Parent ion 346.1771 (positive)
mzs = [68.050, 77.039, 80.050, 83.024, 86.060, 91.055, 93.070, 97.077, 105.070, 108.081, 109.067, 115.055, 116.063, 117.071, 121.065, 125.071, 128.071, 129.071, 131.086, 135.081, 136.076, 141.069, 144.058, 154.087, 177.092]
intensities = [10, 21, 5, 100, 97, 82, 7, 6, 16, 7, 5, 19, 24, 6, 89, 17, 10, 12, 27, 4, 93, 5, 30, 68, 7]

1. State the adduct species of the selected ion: [M+H]+
2. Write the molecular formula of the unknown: C18H23N3O4
3. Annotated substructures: amide, alcohol, benzene ring, pyrrolidine
4. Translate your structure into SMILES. Cc1noc(C2CC(O)CN2C(=O)CCCOc2ccccc2C)n1
5. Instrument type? Bruker timsTOF Pro 2
6. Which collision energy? 60 eV
7. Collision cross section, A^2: 182.9
